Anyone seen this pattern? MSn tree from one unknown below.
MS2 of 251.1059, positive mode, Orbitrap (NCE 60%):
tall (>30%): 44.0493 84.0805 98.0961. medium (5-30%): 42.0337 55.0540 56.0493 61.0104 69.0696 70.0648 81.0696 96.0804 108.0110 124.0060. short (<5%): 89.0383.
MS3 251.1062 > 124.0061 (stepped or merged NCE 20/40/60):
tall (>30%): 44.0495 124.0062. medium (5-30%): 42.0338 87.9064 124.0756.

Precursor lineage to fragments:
C9H19N2O4S+ -(C7H13NO)-> C2H6NO3S+
Q: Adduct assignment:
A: [M+H]+
Q: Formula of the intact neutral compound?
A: C9H18N2O4S
Q: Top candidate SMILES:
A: C1CCCN(S(=O)(=O)N(C)CC(=O)O)C1C
